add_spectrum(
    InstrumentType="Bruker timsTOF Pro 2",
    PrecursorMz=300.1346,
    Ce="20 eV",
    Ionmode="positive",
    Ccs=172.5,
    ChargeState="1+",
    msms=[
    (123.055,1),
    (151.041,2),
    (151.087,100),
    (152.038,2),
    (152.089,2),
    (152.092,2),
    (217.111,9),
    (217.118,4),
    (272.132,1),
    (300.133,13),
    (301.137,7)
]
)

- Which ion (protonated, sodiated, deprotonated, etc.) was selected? [M+H-H2O]+
- Provide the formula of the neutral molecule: C16H19N3O4
- Detected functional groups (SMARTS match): carboxylic acid, amide, methoxy, benzene ring, pyrazole
- Enter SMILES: CCn1nc(C)c(C(=O)Nc2ccc(C(=O)O)c(OC)c2)c1C
